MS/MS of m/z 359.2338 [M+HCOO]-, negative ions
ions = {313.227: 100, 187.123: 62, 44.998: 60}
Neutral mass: 314.2358. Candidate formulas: C10H28F2N8O (+0.6 ppm), C20H30N2O (-0.7 ppm), C15H30F4N2 (+3.5 ppm), C13H27FN8 (+4.2 ppm), C17H31FN2O2 (-4.3 ppm). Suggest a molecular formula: C20H30N2O. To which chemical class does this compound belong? Organic nitrogen compounds > Organonitrogen compounds > N-arylamides. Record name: N-{1H,2H,3H,5H,6H,7H,8H-CYCLOPENTA[B]QUINOLIN-9-YL}-2-PROPYLPENTANAMIDE. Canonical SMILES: c12c(nc3c(c1NC(=O)C(CCC)CCC)CCCC3)CCC2. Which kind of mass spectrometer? Orbitrap ID-X. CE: NCE 60.
